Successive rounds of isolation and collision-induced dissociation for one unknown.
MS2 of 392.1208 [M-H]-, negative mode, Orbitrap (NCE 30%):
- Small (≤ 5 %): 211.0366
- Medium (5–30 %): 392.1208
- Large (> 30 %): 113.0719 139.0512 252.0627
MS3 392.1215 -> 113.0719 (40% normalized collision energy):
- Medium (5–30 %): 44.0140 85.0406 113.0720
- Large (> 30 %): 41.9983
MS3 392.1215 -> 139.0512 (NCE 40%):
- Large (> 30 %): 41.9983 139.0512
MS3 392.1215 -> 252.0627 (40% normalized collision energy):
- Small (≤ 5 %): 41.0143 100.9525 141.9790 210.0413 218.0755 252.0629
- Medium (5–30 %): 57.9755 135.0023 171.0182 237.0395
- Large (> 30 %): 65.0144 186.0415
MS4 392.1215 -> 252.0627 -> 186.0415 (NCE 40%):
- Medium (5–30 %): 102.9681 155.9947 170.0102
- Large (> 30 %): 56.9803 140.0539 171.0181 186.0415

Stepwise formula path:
C17H22N5O2S2- -(C12H13N3OS2)-> C5H9N2O-
C17H22N5O2S2- -(C11H15N3S2)-> C6H7N2O2-
C17H22N5O2S2- -(C6H8N2O2)-> C11H14N3S2-
Give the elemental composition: C17H23N5O2S2. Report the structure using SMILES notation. Cc1nc(NC(=O)N2CCCC2C(N)=O)sc1-c1csc(C(C)(C)C)n1. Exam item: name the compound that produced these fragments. A66.
